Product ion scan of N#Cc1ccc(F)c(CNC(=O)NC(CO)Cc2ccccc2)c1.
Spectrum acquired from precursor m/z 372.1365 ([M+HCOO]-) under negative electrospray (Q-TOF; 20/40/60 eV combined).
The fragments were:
141.0457,3 | 145.0405,4 | 172.0514,15 | 175.0873,12 | 263.1193,17
306.1250,100
